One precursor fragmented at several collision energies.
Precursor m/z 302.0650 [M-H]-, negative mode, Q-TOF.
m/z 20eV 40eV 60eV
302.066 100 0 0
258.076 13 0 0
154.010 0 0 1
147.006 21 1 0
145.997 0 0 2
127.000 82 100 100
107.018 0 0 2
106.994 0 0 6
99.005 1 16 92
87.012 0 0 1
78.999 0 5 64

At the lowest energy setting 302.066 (C13H11F3NO4-) is the base peak; at the highest, 127.000 (C6HF2O-) is.
Main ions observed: 258.076 C12H11F3NO2-; 147.006 C6H2F3O-; 127.000 C6HF2O-; 99.005 C5HF2-
Formula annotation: C13H12F3NO4
Assigned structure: CC1CN(C(=O)c2cc(F)c(F)c(O)c2F)CC1C(=O)O
